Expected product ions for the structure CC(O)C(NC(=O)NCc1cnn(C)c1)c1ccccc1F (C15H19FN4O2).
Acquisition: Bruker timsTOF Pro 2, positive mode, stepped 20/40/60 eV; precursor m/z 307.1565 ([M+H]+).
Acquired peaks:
83.061   100 C4H7N2+
95.062   42
111.063   9 C7H8F+
115.053   16
117.055   6
133.065   8 C9H9O+
152.088   5 C9H11FN+
153.071   57 C9H10FO+
153.109   6
170.097   55
196.078   7 C10H11FNO2+
289.144   9
307.158   20 C15H20FN4O2+
